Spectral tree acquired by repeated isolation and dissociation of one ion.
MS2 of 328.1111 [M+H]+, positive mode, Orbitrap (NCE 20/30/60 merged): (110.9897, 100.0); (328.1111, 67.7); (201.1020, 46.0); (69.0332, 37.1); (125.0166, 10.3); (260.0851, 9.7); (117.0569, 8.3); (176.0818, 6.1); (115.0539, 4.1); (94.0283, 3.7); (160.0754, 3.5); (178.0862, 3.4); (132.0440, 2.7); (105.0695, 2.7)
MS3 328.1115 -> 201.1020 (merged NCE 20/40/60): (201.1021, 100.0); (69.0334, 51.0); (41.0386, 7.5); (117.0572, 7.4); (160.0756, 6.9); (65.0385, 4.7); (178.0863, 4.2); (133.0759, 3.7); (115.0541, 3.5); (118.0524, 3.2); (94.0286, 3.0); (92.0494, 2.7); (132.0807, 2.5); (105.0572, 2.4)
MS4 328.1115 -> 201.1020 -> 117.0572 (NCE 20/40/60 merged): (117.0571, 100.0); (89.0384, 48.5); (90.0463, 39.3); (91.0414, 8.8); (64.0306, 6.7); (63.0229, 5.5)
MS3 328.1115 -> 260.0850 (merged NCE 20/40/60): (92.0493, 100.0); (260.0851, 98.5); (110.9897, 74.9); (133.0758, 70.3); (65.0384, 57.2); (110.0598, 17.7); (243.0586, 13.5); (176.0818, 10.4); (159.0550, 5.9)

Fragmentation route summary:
C17H18N3O2S+ -(C5H5NOS)-> C12H13N2O+ -(C4H6NO)-> C8H7N+
C17H18N3O2S+ -(C4H4O)-> C13H14N3OS+
Give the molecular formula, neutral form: C17H17N3O2S
Annotated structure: s1cccc1C(=O)NN=C(C)c1cccc(NC(=O)C2CC2)c1
